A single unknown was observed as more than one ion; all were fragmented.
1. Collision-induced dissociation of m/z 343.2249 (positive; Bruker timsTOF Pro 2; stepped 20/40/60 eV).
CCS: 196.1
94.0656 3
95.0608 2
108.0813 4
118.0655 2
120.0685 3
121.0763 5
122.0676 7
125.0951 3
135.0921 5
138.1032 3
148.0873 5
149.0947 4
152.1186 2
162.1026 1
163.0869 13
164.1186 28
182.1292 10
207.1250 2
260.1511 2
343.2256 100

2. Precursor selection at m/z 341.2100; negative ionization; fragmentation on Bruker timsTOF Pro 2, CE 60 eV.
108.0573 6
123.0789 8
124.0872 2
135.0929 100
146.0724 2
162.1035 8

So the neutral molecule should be 342.2176 from 343.2249 as [M+H]+; 342.2173 from 341.2100 as [M-H]-.
formula: C18H26N6O
fragments: from the [M-H]- precursor, 162.1035 C9H12N3-; 135.0929 C8H11N2-; 108.0573 C5H6N3-
smiles: CC(C)c1nnc2n1CC(NC(=O)c1cnc(C(C)(C)C)nc1)CC2
name: 2-tert-butyl-N-[3-(propan-2-yl)-5H,6H,7H,8H-[1,2,4]triazolo[4,3-a]pyridin-6-yl]pyrimidine-5-carboxamide
